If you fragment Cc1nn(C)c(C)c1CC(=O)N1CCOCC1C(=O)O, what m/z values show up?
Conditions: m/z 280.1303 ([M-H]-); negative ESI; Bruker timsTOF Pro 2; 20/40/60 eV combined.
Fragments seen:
130.051:100 134.048:5 149.072:12 167.082:50 280.131:7
